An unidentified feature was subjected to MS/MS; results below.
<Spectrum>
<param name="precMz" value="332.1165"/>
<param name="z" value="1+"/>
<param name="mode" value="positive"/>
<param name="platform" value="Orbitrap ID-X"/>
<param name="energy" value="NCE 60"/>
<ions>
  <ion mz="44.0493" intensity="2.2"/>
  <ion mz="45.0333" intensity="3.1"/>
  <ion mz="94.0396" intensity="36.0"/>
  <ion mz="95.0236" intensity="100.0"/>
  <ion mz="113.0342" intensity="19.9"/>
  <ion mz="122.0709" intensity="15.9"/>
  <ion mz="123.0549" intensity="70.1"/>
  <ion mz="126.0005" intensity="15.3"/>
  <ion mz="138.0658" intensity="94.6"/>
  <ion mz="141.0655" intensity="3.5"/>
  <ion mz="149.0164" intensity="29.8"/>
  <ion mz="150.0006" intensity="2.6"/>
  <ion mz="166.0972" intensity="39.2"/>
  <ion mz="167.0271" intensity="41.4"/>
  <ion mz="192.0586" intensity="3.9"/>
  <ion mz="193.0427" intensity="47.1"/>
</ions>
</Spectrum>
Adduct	[M+H]+
Formula	C15H17N5O2S
Groups	amide; thiophene; pyrazole; pyrimidine
Smiles	CCn1nccc1C(=O)NCCn1c(C)nc2sccc2c1=O
